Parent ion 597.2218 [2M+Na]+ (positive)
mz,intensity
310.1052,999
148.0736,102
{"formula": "C16H17NO4", "fragments": "310.1052 C16H17NNaO4+, 148.0736 C7H11NNaO+", "smiles": "c12ccccc1occ2C(=O)N(CC(C)C(=O)O)C1CC1", "name": "3-[1-(1-benzofuran-3-yl)-N-cyclopropylformamido]-2-methylpropanoic acid", "instrument": "Bruker timsTOF Pro 2", "collision_energy": "20/40/60 eV combined", "ccs": "227.8"}
